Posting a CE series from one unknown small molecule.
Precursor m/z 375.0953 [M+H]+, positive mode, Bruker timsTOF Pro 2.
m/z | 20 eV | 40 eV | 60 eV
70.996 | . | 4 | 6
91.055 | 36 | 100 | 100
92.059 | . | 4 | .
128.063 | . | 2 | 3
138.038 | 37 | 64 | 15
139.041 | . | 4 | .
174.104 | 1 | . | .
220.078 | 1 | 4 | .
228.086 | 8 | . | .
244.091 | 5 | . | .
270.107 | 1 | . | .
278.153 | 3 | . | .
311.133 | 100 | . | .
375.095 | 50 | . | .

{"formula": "C17H18N4O2S2", "smiles": "Cc1nnc(S(=O)(=O)Cc2csc(C3CC3)n2)n1Cc1ccccc1"}
